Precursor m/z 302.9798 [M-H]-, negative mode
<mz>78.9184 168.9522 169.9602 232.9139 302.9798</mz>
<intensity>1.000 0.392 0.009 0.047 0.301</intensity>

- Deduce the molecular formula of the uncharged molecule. C10H13BrN2O2S
- Peak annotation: 232.9139 C6H4BrNO2S-; 168.9522 C6H4BrN-; 78.9184 Br-
- Count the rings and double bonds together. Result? 5
- Chemical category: Benzenoids > Benzene and substituted derivatives > Sulfanilides
- Annotated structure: C1CCCN1S(=O)(=O)Nc1ccc(Br)cc1
- Which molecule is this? N-(4-bromophenyl)pyrrolidine-1-sulfonamide
- Which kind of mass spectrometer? Orbitrap ID-X, MSn scans merged into one pseudo-MS2
- Energy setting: NCE 20/40/45/60 merged
